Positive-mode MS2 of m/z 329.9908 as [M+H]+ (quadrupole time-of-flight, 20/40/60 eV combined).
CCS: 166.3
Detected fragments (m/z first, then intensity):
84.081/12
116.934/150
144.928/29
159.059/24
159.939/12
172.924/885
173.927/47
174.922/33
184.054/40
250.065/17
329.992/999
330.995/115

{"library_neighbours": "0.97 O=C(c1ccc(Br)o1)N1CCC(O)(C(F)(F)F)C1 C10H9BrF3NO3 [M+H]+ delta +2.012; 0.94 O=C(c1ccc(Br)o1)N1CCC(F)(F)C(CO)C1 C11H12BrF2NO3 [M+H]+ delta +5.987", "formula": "C11H12BrN3O2S", "fragments": "184.054 C7H10N3OS+, 172.924 C5H2BrO2+, 116.934 C3H2Br+", "smiles": "CC(C)Cc1nnc(NC(=O)c2ccc(Br)o2)s1", "name": "5-bromo-N-[5-(2-methylpropyl)-1,3,4-thiadiazol-2-yl]furan-2-carboxamide"}
